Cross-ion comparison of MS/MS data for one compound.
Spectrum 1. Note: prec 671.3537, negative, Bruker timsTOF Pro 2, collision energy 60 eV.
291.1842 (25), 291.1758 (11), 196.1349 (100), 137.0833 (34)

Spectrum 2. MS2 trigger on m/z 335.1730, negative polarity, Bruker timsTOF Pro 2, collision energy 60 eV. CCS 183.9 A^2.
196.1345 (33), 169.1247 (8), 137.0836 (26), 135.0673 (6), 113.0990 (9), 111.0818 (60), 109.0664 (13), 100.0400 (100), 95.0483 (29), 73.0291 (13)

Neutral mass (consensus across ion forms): 336.1805 from 671.3537 as [2M-H]-, 336.1803 from 335.1730 as [M-H]-
Molecular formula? C16H24N4O4
Determine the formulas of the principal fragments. from the [2M-H]- precursor, 291.1842 C15H23N4O2-, 196.1349 C11H18NO2-, 137.0833 C6H9N4-
Annotated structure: Cc1nnc2n1CC(C(=O)O)N(C(=O)COC1CCCCC1C)C2
